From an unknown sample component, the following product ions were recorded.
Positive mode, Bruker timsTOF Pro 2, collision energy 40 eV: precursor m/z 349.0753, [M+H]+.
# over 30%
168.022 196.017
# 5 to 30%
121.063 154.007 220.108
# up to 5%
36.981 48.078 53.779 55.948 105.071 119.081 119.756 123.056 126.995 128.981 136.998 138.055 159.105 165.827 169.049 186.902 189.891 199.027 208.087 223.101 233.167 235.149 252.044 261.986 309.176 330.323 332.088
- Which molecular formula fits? C17H14ClFN2O3
- Groups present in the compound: amide, benzene ring, aryl fluoride, aryl chloride
- Canonical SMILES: c1c(F)ccc2c1N(C(=O)c1cc(NC(C)=O)ccc1Cl)CCO2
